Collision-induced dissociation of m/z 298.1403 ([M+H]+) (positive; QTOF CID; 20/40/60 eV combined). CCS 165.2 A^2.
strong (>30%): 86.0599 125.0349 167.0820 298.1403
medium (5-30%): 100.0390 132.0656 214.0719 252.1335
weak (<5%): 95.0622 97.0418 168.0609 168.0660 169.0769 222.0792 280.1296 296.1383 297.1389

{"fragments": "167.0820 C8H11N2O2+; 125.0349 C5H5N2O2+; 86.0599 C4H8NO+", "formula": "C13H19N3O5", "smiles": "CC(C)c1noc(CCC(=O)N2CCOCC2C(=O)O)n1", "name": "4-{3-[3-(propan-2-yl)-1,2,4-oxadiazol-5-yl]propanoyl}morpholine-3-carboxylic acid"}
